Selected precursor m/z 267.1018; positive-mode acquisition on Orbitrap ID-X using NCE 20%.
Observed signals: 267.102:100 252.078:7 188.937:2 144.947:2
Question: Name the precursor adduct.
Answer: [M]+
Question: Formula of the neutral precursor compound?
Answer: C17H15O3+
Question: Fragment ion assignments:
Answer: 252.078 C16H12O3+
Question: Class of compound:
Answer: Phenylpropanoids and polyketides > Flavonoids > O-methylated flavonoids
Question: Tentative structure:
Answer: COc1c(C)c(O)cc2[o+]c(-c3ccccc3)ccc12
Question: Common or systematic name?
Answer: Dracorhodin
Question: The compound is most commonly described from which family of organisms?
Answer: Arecaceae
